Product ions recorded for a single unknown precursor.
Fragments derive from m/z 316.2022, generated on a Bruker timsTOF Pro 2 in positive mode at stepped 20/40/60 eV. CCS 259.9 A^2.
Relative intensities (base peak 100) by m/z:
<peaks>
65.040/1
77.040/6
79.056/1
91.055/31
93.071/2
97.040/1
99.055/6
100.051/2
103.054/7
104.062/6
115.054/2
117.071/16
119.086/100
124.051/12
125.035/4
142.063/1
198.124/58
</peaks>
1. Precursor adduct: [M+H]+
2. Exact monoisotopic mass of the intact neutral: 315.1947
3. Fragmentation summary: 198.124 C9H16N3O2+; 124.051 C5H6N3O+; 119.086 C9H11+; 117.071 C9H9+; 91.055 C7H7+
4. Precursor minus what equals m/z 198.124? C9H10
5. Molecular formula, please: C18H25N3O2
6. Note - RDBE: 8
7. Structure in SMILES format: Cc1nnc(CC(=O)N(CC(C)C)C(C)c2ccccc2C)o1
